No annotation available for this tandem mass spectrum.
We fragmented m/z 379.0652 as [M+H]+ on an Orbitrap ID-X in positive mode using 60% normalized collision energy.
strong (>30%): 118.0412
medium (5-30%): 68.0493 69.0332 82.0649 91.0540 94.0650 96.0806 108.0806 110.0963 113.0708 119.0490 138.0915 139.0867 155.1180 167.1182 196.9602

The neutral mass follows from [M+H]+ as 379.0652 - 1.0073 = 378.0579 Da.
The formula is C17H19BrN2O3 (+0.1 ppm, RDBE 9).
Taking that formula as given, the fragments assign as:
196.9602 C8H6BrO+, loss of C9H14N2O2
155.1180 C8H15N2O+, loss of C9H5BrO2
139.0867 C7H11N2O+, loss of C10H9BrO2
119.0490 C8H7O+, loss of C9H13BrN2O2
118.0412 C8H6O+, loss of C9H14BrN2O2
96.0806 C6H10N+, loss of C11H10BrNO3
91.0540 C7H7+, loss of C10H13BrN2O3; benzyl/tropylium
82.0649 C5H8N+, loss of C12H12BrNO3
69.0332 C4H5O+, loss of C13H15BrN2O2
These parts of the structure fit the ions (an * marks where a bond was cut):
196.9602 *C1COc2ccc(Br)cc21
155.1180 *N1CCC2(CC1)CNC(=O)C2
119.0490 *c1ccc2c(c1)C(*)CO2
118.0412 *c1ccc2c(c1)C(*)CO2
Result: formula C17H19BrN2O3, SMILES O=C1CC2(CCN(C(=O)C3COc4ccc(Br)cc43)CC2)CN1
